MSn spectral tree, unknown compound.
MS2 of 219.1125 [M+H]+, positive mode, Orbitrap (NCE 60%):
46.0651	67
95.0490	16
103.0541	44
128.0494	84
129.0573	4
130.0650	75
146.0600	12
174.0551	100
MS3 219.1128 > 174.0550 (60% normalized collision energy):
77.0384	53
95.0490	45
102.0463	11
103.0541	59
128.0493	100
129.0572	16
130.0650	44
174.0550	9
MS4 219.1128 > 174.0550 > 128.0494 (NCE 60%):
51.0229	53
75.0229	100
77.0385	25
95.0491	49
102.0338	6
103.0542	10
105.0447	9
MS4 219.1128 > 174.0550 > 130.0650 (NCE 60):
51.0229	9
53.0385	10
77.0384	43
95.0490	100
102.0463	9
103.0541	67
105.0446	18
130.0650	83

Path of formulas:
C12H15N2O2+ -(C2H7N)-> C10H8NO2+ -(CH2O2)-> C9H6N+
C12H15N2O2+ -(C2H7N)-> C10H8NO2+ -(CO2)-> C9H8N+
FORMULA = C12H14N2O2
SMILES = OC(=O)c1ccc2c(CN(C)C)c[nH]c2c1
